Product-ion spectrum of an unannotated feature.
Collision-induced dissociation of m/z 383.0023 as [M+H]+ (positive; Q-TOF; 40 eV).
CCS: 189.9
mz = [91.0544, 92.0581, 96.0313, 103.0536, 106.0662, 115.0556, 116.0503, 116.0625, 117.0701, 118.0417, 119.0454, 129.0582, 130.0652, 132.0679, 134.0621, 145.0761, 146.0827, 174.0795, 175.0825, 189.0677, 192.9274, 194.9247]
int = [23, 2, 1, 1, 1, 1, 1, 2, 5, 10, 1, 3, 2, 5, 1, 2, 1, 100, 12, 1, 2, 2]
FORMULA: C16H12Cl2N2O3S
GROUPS: benzene ring, aryl chloride
SMILES: O=S(=O)(Cc1nnc(Cc2ccccc2)o1)c1ccc(Cl)c(Cl)c1
NAME: 2-benzyl-5-[(3,4-dichlorobenzenesulfonyl)methyl]-1,3,4-oxadiazole
